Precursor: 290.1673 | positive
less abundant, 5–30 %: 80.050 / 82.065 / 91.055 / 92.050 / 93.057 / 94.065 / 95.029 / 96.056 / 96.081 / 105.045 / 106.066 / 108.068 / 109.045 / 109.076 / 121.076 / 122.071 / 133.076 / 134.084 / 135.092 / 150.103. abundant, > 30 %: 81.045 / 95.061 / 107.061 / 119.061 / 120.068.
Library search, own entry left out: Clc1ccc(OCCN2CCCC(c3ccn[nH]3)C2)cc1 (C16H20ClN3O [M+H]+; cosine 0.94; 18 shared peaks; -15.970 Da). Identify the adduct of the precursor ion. [M+H]+. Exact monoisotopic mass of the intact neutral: 289.1590. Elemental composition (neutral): C16H20FN3O. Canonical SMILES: Fc1ccc(OCCN2CCCC(c3ccn[nH]3)C2)cc1. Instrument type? Bruker timsTOF Pro 2. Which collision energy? 60 eV.
